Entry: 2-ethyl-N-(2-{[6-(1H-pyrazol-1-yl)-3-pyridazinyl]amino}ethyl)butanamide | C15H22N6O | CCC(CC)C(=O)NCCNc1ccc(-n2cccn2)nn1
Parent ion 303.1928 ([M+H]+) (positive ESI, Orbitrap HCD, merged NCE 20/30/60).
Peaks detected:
41.0384 7
43.0541 18
44.0493 3
71.0853 30
120.0553 5
142.1225 68
161.0820 3
162.0773 7
188.0930 79
205.1195 69
285.1822 10
303.1926 100
